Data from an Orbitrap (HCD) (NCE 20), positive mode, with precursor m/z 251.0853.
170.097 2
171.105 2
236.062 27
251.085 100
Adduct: [M+H]+
Which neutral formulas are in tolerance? C20H10 (-0.9 ppm), C12H14N2O2S (+1.7 ppm), C9H15FN2O3S (-2.9 ppm); 11 CHNOPSFCl formulas within 5 ppm
Write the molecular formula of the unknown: C12H14N2O2S
What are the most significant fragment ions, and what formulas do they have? 236.062 C11H12N2O2S+
Name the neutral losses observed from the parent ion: CH3 (a methyl radical) to 236.062
Is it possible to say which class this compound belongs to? Benzenoids > Naphthalenes > Naphthalene sulfonic acids and derivatives
Enter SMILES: CN(C)c1cccc2c(S(N)(=O)=O)cccc12
Identify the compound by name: Dansylamide
